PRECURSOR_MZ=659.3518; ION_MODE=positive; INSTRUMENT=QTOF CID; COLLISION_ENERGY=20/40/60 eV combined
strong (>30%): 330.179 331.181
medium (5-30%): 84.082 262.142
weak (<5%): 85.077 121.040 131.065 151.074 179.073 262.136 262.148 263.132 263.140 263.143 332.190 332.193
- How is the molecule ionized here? [2M+H]+
- What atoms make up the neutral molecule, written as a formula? C16H22F3N3O
- Output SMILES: O=C(C1CCCCC1C(F)(F)F)N1CCCC(n2ccnc2)C1
